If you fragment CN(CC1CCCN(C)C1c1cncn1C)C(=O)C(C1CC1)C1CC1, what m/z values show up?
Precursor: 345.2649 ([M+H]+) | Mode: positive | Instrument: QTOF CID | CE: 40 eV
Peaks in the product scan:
High [30-100%]: 110.0970 | Mid [5-30%]: 192.1500; 161.1079; 149.1080; 135.0925; 95.0860; 95.0623; 94.0660; 83.0607 | Low [0-5%]: 180.1501; 96.0827
